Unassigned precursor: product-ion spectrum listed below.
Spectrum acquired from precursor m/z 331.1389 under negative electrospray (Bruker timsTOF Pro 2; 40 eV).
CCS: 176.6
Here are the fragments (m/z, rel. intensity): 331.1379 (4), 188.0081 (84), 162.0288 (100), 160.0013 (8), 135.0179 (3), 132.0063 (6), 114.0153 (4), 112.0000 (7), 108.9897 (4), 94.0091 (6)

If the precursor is [M-H]-, then M = 331.1389 + 1.0073 = 332.1462 Da.
Considering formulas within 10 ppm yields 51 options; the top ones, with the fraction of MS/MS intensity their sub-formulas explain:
C14H19F3N4O2 +0.5 ppm, 100%
C9H25FN6O2S2 -0.8 ppm, 97%
C15H23F2N2O2P -1.0 ppm, 97%
C12H24N6OS2 +2.6 ppm, 100%
C13H25N4O2PS +7.8 ppm, 97%
C14H19F3N4O2 or C12H24N6OS2? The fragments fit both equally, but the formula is C14H19F3N4O2 (+0.5 ppm, RDBE 6).
Proposed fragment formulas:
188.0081 C6HF3N3O-, loss of C8H17NO
162.0288 C5H3F3N3-, loss of C9H15NO2
132.0063 C5HF3N-, loss of C9H17N3O2
114.0153 C5H2F2N-, loss of C9H16FN3O2
112.0000 C5F2N-, loss of C9H18FN3O2
We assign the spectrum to 3-(2-methylpropyl)-N-[6-(trifluoromethyl)pyridazin-3-yl]morpholine-4-carboxamide, formula C14H19F3N4O2, SMILES CC(C)CC1COCCN1C(=O)Nc1ccc(C(F)(F)F)nn1.
Stereo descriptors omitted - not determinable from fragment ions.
